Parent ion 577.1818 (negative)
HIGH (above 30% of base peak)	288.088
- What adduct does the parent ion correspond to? [2M-H]-
- What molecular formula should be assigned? C15H15NO5
- Assign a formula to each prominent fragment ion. 288.088 C15H14NO5-
- What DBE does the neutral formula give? 9
- MS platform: Bruker timsTOF Pro 2
- Which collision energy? 20 eV
- CCS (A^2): 236.9
